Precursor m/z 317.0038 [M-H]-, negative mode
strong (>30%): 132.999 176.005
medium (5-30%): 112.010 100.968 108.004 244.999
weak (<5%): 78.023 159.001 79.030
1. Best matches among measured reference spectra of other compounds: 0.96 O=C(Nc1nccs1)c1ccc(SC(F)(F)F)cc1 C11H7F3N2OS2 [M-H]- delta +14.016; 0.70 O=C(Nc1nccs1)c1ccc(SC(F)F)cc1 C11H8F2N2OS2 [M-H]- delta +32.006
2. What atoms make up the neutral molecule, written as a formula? C12H9F3N2OS2
3. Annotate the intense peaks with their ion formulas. 132.999 C7H3NS-; 112.010 C4H4N2S-; 100.968 CF3S-
4. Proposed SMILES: s1c(C)cnc1NC(=O)c1ccc(SC(F)(F)F)cc1
5. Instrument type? Bruker timsTOF Pro 2
6. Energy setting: 60 eV
7. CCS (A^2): 166.7
